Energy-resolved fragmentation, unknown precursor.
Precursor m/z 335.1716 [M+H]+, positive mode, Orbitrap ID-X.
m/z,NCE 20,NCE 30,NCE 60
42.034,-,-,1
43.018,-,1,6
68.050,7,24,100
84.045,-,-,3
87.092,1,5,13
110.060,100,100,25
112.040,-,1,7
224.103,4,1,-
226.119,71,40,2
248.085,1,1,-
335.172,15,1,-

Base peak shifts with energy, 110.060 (C6H8NO+) first, then 68.050 (C4H6N+) at the top of the ramp.
Question: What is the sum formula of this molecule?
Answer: C16H22N4O4
Question: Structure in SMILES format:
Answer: Cc1noc(C)c1CN1CCN(C(=O)CN2C(=O)CCC2=O)CC1
